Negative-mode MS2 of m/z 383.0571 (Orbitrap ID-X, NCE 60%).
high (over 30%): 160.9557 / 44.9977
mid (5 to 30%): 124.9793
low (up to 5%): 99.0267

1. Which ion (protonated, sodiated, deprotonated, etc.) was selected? [M+HCOO]-
2. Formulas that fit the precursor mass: C16H16Cl2N2O2 (0.0 ppm), C7H18Cl2FN6O2P (-0.3 ppm), C10H13F3N6S2 (-1.8 ppm), C12H16F6S2 (-2.6 ppm), C20H15FS2 (-3.0 ppm); 61 CHNOPSFCl formulas within 5 ppm
3. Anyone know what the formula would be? C16H16Cl2N2O2
4. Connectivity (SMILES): O=C(CCCOc1ccc(Cl)cc1Cl)NCc1ccncc1
